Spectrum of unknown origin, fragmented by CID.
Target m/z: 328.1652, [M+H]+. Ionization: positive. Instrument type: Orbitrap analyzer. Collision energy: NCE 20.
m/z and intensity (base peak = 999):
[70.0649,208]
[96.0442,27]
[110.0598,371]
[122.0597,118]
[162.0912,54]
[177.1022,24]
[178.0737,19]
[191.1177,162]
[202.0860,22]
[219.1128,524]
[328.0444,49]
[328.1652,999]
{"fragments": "219.1128 C12H15N2O2+, 191.1177 C11H15N2O+, 162.0912 C10H12NO+, 122.0597 C7H8NO+, 110.0598 C6H8NO+, 70.0649 C4H8N+", "diagnostic_ions": "70.0649 = pyrrolinium (proline/pyrrolidine immonium)", "formula": "C18H21N3O3", "smiles": "Cc1ccc(OC2CCN(C(=O)c3noc4c3CCCC4)C2)nc1"}
